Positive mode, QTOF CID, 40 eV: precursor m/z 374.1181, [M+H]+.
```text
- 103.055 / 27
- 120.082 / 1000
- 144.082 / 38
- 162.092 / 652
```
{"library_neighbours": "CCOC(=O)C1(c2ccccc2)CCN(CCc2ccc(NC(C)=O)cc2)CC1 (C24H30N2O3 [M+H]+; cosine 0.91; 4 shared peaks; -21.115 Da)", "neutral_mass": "373.1096", "formula": "C18H19N3O4S", "fragments": "162.092 C10H12NO+, 144.082 C10H10N+, 120.082 C8H10N+", "smiles": "CC(=O)Nc1cccc(C(C)NS(=O)(=O)Cc2noc3ccccc23)c1"}
